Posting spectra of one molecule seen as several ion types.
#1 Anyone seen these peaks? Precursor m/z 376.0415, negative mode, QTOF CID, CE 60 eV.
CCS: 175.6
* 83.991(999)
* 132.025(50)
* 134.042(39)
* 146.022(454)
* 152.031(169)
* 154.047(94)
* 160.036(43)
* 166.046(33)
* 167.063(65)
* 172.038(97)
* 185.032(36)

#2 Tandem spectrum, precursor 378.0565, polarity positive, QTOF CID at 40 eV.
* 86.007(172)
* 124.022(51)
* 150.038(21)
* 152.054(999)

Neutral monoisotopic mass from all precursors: 377.0488 from 376.0415 as [M-H]-; 377.0492 from 378.0565 as [M+H]+.
FORMULA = C14H14F3N3O2S2
FRAGMENTS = from the [M+H]+ precursor, 124.022 C6H6NS+
SMILES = O=S(=O)(NC1(c2nccs2)CCCC1)c1ccc(C(F)(F)F)nc1
